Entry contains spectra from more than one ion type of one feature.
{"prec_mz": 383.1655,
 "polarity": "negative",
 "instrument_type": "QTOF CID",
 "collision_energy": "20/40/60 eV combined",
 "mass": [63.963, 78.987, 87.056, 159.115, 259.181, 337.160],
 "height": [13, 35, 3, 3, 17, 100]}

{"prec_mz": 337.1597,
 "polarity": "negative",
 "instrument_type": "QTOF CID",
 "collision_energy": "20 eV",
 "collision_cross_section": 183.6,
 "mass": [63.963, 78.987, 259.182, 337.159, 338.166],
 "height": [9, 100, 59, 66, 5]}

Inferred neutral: 338.1673 from 383.1655 as [M+HCOO]-; 338.1670 from 337.1597 as [M-H]-
Question: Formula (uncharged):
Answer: C17H26N2O3S
Question: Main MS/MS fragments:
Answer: from the [M+HCOO]- precursor, 337.160 C17H25N2O3S-, 259.181 C16H23N2O-, 87.056 C3H7N2O-, 78.987 CH3O2S-, 63.963 O2S-
Question: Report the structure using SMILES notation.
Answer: CC(C)C1CC(CNC(=O)CN(C)S(C)(=O)=O)c2ccccc21
